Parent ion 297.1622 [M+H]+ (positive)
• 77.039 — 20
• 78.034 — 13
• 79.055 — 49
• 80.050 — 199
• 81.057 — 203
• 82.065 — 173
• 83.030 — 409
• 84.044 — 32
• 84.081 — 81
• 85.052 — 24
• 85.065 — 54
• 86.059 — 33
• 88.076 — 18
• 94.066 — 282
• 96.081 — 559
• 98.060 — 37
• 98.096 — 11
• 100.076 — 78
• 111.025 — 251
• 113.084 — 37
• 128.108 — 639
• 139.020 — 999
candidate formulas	C13H26FO4P (-1.2 ppm), C14H26ClFO3 (-1.8 ppm), C15H21FN2O3 (+4.4 ppm), C13H23F3N2S (+5.1 ppm), C20H21FO (-9.2 ppm); 25 CHNOPSFCl formulas within 10 ppm
formula	C15H21FN2O3
groups	amide, phenol, methoxy, tertiary amine, benzene ring, pyrrolidine, aryl fluoride
smiles	N(C)(CC1CC(OC)CN1C)C(=O)c1ccc(F)cc1O
instrument	Bruker timsTOF Pro 2
collision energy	60 eV
